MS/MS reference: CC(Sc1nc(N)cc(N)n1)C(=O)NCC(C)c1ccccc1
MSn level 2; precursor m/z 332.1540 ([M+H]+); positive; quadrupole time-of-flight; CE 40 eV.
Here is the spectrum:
# ProductMz	abundance	annotation
84.056	3
86.006	2	C3H4NS+
91.055	3	C7H7+
93.045	2
110.072	3
126.013	6	C4H4N3S+
152.029	5	C6H6N3S+
164.082	2
169.055	100	C6H9N4S+
171.051	4
192.114	3
197.050	20	C7H9N4OS+
